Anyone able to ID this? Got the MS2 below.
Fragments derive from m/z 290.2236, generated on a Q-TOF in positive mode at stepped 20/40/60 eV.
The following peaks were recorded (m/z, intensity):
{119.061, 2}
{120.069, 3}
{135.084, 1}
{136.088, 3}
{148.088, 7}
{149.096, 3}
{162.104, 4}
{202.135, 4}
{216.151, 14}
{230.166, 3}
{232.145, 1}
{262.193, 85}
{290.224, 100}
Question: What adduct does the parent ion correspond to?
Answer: [M+H]+
Question: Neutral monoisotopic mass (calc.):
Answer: 289.2154
Question: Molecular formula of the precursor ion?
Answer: C17H28N3O+
Question: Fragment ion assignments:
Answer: 262.193 C15H24N3O+, 216.151 C13H18N3+, 148.088 C8H10N3+
Question: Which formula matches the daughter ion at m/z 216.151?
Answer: C13H18N3+
Question: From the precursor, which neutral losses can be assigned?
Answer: C2H4 (ethylene) to 262.193
Question: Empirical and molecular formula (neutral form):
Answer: C17H27N3O
Question: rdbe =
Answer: 6
Question: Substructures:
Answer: alcohol; aniline nitrogen; piperidine; pyrimidine
Question: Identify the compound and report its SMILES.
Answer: c1(C2CCC2)nc(C)cc(N2CCCC(CC)(CO)C2)n1
Question: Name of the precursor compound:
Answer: [1-(2-cyclobutyl-6-methylpyrimidin-4-yl)-3-ethylpiperidin-3-yl]methanol
